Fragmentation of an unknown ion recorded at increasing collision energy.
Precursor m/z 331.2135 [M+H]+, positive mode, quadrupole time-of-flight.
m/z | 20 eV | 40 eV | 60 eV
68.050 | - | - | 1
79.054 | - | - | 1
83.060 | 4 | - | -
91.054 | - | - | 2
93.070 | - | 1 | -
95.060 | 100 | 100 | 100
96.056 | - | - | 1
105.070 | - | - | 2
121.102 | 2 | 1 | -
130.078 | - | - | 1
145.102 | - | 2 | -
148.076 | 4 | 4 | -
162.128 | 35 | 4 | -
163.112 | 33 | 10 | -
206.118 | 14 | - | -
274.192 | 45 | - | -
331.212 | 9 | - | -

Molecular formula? C18H26N4O2
Compound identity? 3-methyl-3-[(1-methyl-1H-pyrazol-4-yl)methyl]-1-(2,6,6-trimethyl-4,5,6,7-tetrahydro-1-benzofuran-4-yl)urea
Compound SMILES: Cc1cc2c(o1)CC(C)(C)CC2NC(=O)N(C)Cc1cnn(C)c1
